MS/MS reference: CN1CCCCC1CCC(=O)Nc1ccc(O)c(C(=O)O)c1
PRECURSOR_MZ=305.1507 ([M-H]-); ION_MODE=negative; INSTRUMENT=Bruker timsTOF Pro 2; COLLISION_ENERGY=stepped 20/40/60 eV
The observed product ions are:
(305.1518,100)
(261.1618,76)
(107.0380,26)
(134.0243,6)
(119.0496,6)
CCS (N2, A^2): 175.0
